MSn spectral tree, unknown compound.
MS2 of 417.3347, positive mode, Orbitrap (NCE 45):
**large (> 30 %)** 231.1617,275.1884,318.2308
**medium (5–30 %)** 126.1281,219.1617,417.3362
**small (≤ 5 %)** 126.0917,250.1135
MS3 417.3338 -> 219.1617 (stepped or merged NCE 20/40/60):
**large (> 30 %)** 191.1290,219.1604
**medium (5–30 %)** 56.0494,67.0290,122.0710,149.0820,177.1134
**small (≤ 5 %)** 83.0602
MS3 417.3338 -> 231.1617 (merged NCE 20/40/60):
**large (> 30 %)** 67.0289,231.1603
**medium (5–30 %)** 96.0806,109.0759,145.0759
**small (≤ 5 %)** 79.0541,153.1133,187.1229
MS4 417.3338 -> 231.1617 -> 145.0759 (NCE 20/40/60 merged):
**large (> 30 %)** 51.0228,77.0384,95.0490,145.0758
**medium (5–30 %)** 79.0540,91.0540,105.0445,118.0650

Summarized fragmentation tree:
C23H41N6O+ -(C9H20N5)-> C14H21NO+
1. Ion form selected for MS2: [M+H]+
2. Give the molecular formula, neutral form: C23H40N6O
3. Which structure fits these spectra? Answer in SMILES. CCCNc1cc(N2CCCC(CCC(=O)NCCN3CCCCCC3)C2)ncn1
4. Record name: N-[2-(AZEPAN-1-YL)ETHYL]-3-{1-[6-(PROPYLAMINO)PYRIMIDIN-4-YL]PIPERIDIN-3-YL}PROPANAMIDE
